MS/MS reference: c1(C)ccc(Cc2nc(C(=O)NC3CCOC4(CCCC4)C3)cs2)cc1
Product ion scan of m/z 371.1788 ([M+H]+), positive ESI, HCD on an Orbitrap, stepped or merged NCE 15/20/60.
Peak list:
233.0744[100] "C12H13N2OS+"
234.0585[58] "C12H12NO2S+"
105.0695[25] "C8H9+"
139.1115[19] "C9H15O+"
121.1009[18] "C9H13+"
93.0695[18] "C7H9+"
95.0851[18] "C7H11+"
79.0539[16] "C6H7+"
67.0539[13] "C5H7+"
289.1011[11] "C15H17N2O2S+"
148.0338[11]
371.1786[10] "C21H27N2O2S+"
271.0904[6] "C15H15N2OS+"
259.0902[4] "C14H15N2OS+"
55.0539[4] "C4H7+"
56.0492[3] "C3H6N+"
188.0528[2] "C11H10NS+"
91.0538[2] "C7H7+"
